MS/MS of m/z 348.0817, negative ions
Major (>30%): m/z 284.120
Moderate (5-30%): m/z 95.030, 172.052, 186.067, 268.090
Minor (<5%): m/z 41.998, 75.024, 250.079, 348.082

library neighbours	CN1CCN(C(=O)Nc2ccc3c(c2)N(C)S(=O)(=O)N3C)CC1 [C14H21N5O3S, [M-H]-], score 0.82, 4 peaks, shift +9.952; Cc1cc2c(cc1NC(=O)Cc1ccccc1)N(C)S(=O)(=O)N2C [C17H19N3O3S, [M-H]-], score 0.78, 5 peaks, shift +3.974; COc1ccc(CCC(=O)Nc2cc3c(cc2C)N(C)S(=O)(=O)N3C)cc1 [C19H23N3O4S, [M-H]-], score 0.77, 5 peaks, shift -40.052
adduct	[M-H]-
neutral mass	349.0896
candidate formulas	C14H18F2NO5P (-0.3 ppm), C9H20ClN3O9 (+0.5 ppm), C16H16FN3O3S (-1.9 ppm), C10H24ClN3O4S2 (-2.0 ppm), C10H21ClFN3O5S (+4.4 ppm); 51 CHNOPSFCl formulas within 5 ppm
formula	C16H16FN3O3S
smiles	Cc1cc2c(cc1NC(=O)c1cccc(F)c1)N(C)S(=O)(=O)N2C
instrument	Orbitrap ID-X
collision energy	merged NCE 15/20/60
